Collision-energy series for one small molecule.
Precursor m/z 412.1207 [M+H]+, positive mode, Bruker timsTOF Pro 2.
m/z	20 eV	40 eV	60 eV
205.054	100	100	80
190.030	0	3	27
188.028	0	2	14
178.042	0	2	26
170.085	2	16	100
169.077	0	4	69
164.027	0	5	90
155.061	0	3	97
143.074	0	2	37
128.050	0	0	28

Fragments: 169.077 C11H9N2+; 155.061 C10H7N2+
Formula: C17H22ClN5O3S
Name: N-[(4-chlorophenyl)(1-methyl-1H-pyrazol-3-yl)methyl]-4-sulfamoylpiperidine-1-carboxamide
Smiles: Cn1ccc(C(NC(=O)N2CCC(S(N)(=O)=O)CC2)c2ccc(Cl)cc2)n1
